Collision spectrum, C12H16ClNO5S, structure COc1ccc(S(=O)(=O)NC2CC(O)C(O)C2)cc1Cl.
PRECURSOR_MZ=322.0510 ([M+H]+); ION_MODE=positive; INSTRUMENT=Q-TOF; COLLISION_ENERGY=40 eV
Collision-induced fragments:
strong, above 30% of base peak: 204.972 [C7H6ClO3S+] / 157.006 / 141.011 [C7H6ClO+] / 125.988 / 111.000 [C6H4Cl+] / 83.050 [C5H7O+] / 77.039 [C6H5+] | medium, 5-30%: 169.016
CCS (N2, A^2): 242.4
